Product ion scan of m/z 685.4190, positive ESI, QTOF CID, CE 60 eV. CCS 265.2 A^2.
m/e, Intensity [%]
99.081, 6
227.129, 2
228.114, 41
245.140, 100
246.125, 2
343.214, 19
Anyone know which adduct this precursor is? [2M+H]+
What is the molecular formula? C19H26N4O2
Major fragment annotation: 343.214 C19H27N4O2+; 245.140 C13H17N4O+; 228.114 C13H14N3O+; 99.081 C6H11O+
What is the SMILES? Cc1nc(C(=O)NC2(C)CCCOC2)nn1-c1ccccc1C(C)C
